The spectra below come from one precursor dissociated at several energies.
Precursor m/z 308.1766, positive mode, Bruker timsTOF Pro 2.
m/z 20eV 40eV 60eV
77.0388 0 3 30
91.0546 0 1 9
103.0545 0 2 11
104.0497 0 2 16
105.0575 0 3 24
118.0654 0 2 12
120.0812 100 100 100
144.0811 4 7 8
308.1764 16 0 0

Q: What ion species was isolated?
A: [M+H]+
Q: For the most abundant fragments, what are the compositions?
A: 120.0812 C8H10N+, 118.0654 C8H8N+, 105.0575 C7H7N+, 104.0497 C7H6N+, 103.0545 C8H7+, 77.0388 C6H5+
Q: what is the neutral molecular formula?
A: C19H21N3O
Q: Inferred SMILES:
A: CN(CC(=O)NCCc1c[nH]c2ccccc12)c1ccccc1
